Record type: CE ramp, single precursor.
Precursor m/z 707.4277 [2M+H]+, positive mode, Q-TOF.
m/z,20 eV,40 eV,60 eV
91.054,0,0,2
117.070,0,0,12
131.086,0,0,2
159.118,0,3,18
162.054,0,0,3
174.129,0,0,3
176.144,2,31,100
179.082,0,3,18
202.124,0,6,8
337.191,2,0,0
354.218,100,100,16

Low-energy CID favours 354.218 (C21H28N3O2+), whereas high-energy CID favours 176.144 (C12H18N+).
{"fragments": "354.218 C21H28N3O2+, 179.082 C9H11N2O2+, 176.144 C12H18N+, 159.118 C12H15+, 117.070 C9H9+", "formula": "C21H27N3O2", "smiles": "CCc1c(C(=O)N2C(C)CC(c3ccccc3)C2C)[nH]c(C)c1C(N)=O"}
